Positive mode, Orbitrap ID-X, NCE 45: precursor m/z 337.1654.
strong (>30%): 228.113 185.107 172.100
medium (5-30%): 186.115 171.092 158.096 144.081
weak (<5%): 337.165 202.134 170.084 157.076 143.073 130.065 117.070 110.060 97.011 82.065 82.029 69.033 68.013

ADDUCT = [M+H]+
NEUTRAL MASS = 336.1586
FORMULA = C19H20N4O2
FRAGMENTS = 228.113 C13H14N3O+, 186.115 C12H14N2+, 185.107 C12H13N2+, 172.100 C11H12N2+, 171.092 C11H11N2+
GROUPS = amide, benzene ring, pyrazole
SMILES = Cn1nccc1-c1ccc(CCNC(=O)c2cc(C3CC3)on2)cc1
NAME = 5-cyclopropyl-N-{2-[4-(1-methyl-1H-pyrazol-5-yl)phenyl]ethyl}-1,2-oxazole-3-carboxamide
